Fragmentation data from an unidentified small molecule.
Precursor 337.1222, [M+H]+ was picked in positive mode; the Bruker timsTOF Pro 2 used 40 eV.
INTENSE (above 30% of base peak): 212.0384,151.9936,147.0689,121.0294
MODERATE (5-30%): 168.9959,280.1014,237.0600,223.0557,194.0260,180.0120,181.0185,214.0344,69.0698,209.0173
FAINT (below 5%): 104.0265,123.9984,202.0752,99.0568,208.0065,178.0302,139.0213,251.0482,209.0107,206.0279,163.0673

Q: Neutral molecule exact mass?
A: 336.1144
Q: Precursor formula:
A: C16H21N2O4S+
Q: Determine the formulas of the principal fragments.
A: 280.1014 C14H18NO3S+, 212.0384 C9H10NO3S+, 168.9959 C7H5O3S+, 151.9936 C7H4O2S+, 147.0689 C9H9NO+
Q: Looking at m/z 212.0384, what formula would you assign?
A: C9H10NO3S+
Q: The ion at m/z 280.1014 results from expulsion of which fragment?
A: C2H3NO
Q: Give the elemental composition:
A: C16H20N2O4S
Q: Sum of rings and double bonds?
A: 8
Q: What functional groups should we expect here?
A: amide, lactam, benzene ring, piperazine
Q: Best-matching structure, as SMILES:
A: O=C1CN(C(=O)c2ccc(S(=O)(=O)C3CCCC3)cc2)CCN1
